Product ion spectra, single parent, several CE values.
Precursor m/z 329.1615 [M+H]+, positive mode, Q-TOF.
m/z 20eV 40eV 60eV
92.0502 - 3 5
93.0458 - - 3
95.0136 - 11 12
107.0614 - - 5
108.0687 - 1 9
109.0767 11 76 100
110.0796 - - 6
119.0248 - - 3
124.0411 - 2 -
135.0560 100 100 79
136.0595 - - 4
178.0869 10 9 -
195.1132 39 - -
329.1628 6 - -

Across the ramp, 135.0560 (C7H7N2O+) is the base peak at the low end and 109.0767 (C6H9N2+) at the high end.
Formula: C17H20N4O3
Smiles: Cc1cnccc1NC(=O)NC1CCN(C(=O)c2ccco2)CC1
Name: 1-[1-(furan-2-carbonyl)piperidin-4-yl]-3-(3-methylpyridin-4-yl)urea
